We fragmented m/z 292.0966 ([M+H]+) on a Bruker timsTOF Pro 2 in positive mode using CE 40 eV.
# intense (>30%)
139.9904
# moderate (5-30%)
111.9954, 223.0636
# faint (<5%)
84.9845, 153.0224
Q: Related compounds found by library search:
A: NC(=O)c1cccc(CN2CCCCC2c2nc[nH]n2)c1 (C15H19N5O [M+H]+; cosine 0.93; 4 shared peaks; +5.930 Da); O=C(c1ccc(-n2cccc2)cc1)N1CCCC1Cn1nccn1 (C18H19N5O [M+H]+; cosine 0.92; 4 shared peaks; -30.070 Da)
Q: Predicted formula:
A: C13H14ClN5O
Q: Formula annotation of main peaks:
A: 223.0636 C11H12ClN2O+; 139.9904 C6H3ClNO+; 111.9954 C5H3ClN+
Q: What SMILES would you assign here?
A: O=C(c1ccncc1Cl)N1CCCC1Cn1ccnn1
